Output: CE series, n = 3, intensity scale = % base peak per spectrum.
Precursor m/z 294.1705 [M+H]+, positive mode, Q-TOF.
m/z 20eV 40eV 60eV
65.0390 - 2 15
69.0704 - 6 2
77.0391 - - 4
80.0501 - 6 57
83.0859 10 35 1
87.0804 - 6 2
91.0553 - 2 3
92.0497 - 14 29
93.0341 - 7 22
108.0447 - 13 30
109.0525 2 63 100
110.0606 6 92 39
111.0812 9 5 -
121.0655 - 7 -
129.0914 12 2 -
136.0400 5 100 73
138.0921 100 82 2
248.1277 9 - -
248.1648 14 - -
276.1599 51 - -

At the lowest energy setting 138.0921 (C8H12NO+) is the base peak; at the highest, 109.0525 (C6H7NO+) is.
- Product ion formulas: 276.1599 C16H22NO3+, 248.1648 C15H22NO2+, 138.0921 C8H12NO+, 136.0400 C7H6NO2+, 129.0914 C7H13O2+, 110.0606 C6H8NO+, 109.0525 C6H7NO+, 108.0447 C6H6NO+
- What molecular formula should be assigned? C16H23NO4
- Name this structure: 3-[(2-ethoxyphenyl)carbamoyl]-2,2-diethylpropanoic acid
- SMILES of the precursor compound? c1cccc(OCC)c1NC(=O)CC(CC)(CC)C(=O)O
